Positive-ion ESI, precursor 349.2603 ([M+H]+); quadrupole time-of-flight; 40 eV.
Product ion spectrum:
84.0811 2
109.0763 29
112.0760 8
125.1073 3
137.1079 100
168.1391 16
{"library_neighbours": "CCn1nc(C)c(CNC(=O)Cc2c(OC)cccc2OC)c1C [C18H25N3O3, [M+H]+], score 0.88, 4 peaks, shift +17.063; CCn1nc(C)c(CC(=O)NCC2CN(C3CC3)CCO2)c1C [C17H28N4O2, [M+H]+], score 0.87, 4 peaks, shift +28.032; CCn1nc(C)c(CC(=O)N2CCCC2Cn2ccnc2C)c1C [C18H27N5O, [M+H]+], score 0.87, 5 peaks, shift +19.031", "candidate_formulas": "C12H32N10S (-0.5 ppm), C19H32N4O2 (+1.4 ppm), C14H33ClN8 (+3.9 ppm), C12H29FN10O (+5.9 ppm), C17H31F3N4 (+8.4 ppm); 14 CHNOPSFCl formulas within 10 ppm", "formula": "C19H32N4O2", "precursor_ion": "C19H33N4O2+", "smiles": "CCn1nc(C)c(CNC(=O)C(CC(C)C)N2CCCCC2=O)c1C"}
